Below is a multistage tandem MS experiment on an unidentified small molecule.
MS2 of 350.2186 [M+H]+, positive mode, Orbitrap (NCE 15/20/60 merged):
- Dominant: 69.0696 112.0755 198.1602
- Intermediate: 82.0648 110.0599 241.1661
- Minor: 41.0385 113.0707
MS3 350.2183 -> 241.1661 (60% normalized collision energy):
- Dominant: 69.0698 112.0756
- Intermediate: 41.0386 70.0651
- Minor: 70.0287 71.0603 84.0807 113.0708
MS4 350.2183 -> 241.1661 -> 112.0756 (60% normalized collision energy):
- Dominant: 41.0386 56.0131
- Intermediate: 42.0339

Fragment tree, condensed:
C17H28N5O3+ -(C6H7NO)-> C11H21N4O2+ -(C5H11N3O)-> C6H10NO+
Question: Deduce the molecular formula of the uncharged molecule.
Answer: C17H27N5O3
Question: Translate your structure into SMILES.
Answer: CCc1ncc(CNC(=O)N2CCN(C(=O)N3CCCCC3)CC2)o1
